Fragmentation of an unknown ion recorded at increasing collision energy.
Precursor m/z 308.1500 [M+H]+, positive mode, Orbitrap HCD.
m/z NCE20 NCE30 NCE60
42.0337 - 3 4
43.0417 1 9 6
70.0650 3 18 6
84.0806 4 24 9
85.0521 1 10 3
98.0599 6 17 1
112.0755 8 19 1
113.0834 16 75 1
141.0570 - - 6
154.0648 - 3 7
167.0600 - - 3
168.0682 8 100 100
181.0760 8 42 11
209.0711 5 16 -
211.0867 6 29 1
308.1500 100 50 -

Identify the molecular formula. C17H17N5O
Output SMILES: O=C(Cn1cc(-c2cnc3ccccc3c2)nn1)N1CCCC1
